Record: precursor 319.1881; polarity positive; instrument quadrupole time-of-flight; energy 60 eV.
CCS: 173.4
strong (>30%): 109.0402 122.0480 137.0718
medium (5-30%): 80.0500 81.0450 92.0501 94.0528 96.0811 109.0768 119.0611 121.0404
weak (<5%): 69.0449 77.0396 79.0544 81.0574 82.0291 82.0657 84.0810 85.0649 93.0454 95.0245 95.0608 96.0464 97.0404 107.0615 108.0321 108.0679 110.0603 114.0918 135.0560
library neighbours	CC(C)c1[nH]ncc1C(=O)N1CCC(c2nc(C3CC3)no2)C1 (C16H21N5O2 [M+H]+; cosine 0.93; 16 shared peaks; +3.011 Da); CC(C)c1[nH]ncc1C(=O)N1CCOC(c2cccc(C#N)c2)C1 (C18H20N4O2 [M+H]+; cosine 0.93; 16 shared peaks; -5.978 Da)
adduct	[M+H]+
candidate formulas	C15H22N6O2 (+1.3 ppm), C15H30N2OS2 (+2.7 ppm), C15H27FN2O2S (+9.7 ppm); 24 CHNOPSFCl formulas within 10 ppm
formula	C15H22N6O2
fragments	137.0718 C7H9N2O+; 121.0404 C6H5N2O+; 119.0611 C7H7N2+; 109.0768 C6H9N2+; 109.0402 C5H5N2O+; 96.0811 C6H10N+; 94.0528 C5H6N2+; 92.0501 C6H6N+
rdbe	8
groups	amide, alcohol, piperidine, pyrazole
smiles	CC(C)c1[nH]ncc1C(=O)N1CCCC(O)(Cn2ccnn2)C1
